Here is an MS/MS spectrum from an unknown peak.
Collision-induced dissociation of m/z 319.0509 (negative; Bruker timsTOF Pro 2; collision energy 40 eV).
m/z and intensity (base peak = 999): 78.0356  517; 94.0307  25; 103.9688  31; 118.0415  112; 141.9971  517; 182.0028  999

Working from [M-H]-: M = 319.0509 + 1.0073 = 320.0582 Da.
Mass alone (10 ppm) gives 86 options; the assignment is C13H12N4O4S, error +0.8 ppm, RDBE 10.
Identify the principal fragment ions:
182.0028 C6H4N3O2S-, loss of C7H7NO2
141.9971 C5H4NO2S-, loss of C8H7N3O2
118.0415 C6H4N3-, loss of C7H7NO4S
78.0356 C5H4N-, loss of C8H7N3O4S
Product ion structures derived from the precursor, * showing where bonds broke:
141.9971 *S(=O)(=O)c1cccnc1
78.0356 *c1cccnc1
The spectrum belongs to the C13H12N4O4S compound Cc1cc(-c2nnc(NS(=O)(=O)c3cccnc3)o2)c(C)o1.
